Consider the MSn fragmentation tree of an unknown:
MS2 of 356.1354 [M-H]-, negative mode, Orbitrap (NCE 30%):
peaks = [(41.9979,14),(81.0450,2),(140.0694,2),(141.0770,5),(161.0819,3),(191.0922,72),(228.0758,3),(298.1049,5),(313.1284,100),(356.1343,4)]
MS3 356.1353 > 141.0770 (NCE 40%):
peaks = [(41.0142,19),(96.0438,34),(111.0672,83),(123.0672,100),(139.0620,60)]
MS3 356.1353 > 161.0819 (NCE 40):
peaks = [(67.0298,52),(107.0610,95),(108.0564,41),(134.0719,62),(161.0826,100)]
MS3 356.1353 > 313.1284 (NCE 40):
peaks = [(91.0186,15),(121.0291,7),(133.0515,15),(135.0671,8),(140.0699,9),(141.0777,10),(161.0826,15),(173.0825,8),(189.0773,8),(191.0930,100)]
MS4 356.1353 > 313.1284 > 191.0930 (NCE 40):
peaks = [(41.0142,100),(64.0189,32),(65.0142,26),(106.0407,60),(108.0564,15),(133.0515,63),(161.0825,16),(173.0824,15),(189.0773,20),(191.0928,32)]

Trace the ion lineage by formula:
C17H18N5O4- -(CHNO)-> C16H17N4O3- -(C7H6O2)-> C9H11N4O-
formula	C17H19N5O4
smiles	CC1=C(C(N)=O)C(c2ccc3c(c2)OCO3)n2nc(CCCO)nc2N1
